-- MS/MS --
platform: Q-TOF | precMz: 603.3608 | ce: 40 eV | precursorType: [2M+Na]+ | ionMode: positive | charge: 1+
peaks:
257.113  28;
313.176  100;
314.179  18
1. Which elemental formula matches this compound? C14H22N6O
2. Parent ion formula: C28H44N12NaO2+
3. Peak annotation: 313.176 C14H22N6NaO+; 257.113 C10H14N6NaO+
4. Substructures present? amide; pyrazole
5. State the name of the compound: 1-tert-butyl-5-ethyl-N-[1-(1H-1,2,4-triazol-3-yl)ethyl]-1H-pyrazole-4-carboxamide
6. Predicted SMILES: CCc1c(C(=O)NC(C)c2nc[nH]n2)cnn1C(C)(C)C
